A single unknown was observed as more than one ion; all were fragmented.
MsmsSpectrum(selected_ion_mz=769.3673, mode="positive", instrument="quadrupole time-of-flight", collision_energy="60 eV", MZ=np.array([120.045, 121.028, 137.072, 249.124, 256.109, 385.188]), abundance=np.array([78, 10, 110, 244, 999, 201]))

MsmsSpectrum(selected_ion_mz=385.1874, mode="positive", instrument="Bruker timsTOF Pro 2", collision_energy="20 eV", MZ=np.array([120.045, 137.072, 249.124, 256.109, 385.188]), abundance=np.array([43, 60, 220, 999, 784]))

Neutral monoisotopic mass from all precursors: 384.1800 from 769.3673 as [2M+H]+; 384.1801 from 385.1874 as [M+H]+.
Q: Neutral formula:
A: C20H24N4O4
Q: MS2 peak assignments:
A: from the [2M+H]+ precursor, 256.109 C14H14N3O2+; 249.124 C13H17N2O3+; 137.072 C7H9N2O+; 120.045 C7H6NO+
Q: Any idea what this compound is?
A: 1-[4-(3-propyl-1H-pyrazole-5-amido)benzoyl]piperidine-4-carboxylic acid
Q: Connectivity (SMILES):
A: CCCc1cc(C(=O)Nc2ccc(C(=O)N3CCC(C(=O)O)CC3)cc2)[nH]n1
